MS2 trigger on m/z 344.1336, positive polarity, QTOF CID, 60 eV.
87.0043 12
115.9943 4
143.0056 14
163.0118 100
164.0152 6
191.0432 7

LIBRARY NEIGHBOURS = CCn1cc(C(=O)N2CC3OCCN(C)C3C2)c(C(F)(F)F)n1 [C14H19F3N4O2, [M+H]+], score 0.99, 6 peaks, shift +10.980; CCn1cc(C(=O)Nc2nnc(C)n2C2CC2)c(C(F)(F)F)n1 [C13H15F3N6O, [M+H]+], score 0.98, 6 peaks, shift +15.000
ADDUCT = [M+H]+
NEUTRAL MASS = 343.1256
FORMULA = C14H16F3N5O2
SMILES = CCn1cc(C(=O)NC2CC(O)C2n2cccn2)c(C(F)(F)F)n1
